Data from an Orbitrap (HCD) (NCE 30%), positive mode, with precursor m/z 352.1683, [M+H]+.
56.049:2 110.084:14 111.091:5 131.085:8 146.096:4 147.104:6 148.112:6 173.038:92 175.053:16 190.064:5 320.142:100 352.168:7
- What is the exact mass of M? 351.1617
- Candidate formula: C17H25N3O3S
- Determine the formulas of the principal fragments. 320.142 C16H22N3O2S+, 175.053 C6H11N2O2S+, 173.038 C6H9N2O2S+, 131.085 C10H11+, 110.084 C6H10N2+
- Detected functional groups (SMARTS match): methoxy, sulfonamide, benzene ring, pyrazole
- Structure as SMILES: CCC(CNS(=O)(=O)c1c(C)nn(C)c1C)(OC)c1ccccc1
- So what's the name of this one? N-(2-methoxy-2-phenylbutyl)-1,3,5-trimethyl-1H-pyrazole-4-sulfonamide
